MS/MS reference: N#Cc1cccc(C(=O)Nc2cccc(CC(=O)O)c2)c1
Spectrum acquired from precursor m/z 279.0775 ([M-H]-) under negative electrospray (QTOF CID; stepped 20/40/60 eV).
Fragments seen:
235.0863 : 1000 | 102.0350 : 185 | 133.0508 : 61
CCS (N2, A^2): 174.5
